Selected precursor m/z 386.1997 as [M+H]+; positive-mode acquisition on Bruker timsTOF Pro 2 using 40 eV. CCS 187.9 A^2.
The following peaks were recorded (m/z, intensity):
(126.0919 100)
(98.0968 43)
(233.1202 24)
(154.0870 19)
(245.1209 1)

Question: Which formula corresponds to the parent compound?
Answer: C20H24FN5O2
Question: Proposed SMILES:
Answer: C1CN(C(=O)CN2CCCCCC2=O)Cc2nnc(Cc3cccc(F)c3)n21
